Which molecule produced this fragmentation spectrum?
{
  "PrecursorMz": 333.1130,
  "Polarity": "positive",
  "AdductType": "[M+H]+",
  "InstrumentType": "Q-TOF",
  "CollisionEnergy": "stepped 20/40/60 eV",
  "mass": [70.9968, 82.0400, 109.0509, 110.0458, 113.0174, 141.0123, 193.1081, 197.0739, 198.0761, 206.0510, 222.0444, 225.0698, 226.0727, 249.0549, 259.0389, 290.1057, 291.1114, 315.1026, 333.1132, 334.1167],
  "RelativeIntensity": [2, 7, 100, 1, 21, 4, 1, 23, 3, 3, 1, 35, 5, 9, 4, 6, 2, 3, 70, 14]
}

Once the [M+H]+ adduct is accounted for, M = 333.1130 - 1.0073 = 332.1057 Da.
Of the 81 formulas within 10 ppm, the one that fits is C14H16N6O2S (+0.5 ppm, RDBE 10).
Explaining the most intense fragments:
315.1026 C14H15N6OS+, loss of water (H2O)
259.0389 C10H7N6OS+, loss of C4H10O
249.0549 C9H9N6OS+, loss of C5H8O
197.0739 C9H13N2OS+, loss of C5H4N4O
141.0123 C5H5N2OS+, loss of C9H12N4O
113.0174 C4H5N2S+, loss of C10H12N4O2
109.0509 C4H5N4+, loss of C10H12N2O2S
Our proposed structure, CC(C)(C)C(=O)Nc1nc(Cc2nc(-c3c[nH]cn3)no2)cs1, matches the formula C14H16N6O2S.
